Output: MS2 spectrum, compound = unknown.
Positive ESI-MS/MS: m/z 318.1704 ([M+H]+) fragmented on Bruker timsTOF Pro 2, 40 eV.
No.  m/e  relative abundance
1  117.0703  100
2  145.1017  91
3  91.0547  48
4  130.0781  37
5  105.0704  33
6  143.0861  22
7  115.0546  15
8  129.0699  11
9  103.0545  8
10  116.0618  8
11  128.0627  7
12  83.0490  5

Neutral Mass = 317.1627
Fragments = 145.1017 C11H13+; 143.0861 C11H11+; 130.0781 C10H10+; 129.0699 C10H9+; 117.0703 C9H9+; 115.0546 C9H7+; 105.0704 C8H9+; 91.0547 C7H7+
Formula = C18H23NO4
Smiles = CC1(c2ccccc2)CC(NC(=O)C2=CC(O)C(O)C(O)C2)C1
